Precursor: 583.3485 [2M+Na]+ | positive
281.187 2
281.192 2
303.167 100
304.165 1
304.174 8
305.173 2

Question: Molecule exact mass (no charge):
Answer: 280.1787
Question: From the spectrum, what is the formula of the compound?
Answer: C15H24N2O3
Question: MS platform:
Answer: Bruker timsTOF Pro 2
Question: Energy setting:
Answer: 40 eV
Question: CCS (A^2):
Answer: 245.8
